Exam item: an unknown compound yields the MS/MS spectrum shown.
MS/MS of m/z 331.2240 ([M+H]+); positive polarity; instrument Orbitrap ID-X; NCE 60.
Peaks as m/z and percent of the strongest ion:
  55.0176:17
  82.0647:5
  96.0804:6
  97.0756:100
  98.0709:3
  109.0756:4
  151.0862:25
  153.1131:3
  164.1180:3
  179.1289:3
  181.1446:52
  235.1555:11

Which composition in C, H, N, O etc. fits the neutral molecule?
C17H26N6O
2D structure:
CCn1cnnc1C1CCN(C(=O)CCn2nc(C)cc2C)CC1
Which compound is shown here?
3-(3,5-DIMETHYL-1H-PYRAZOL-1-YL)-1-[4-(4-ETHYL-4H-1,2,4-TRIAZOL-3-YL)PIPERIDIN-1-YL]PROPAN-1-ONE
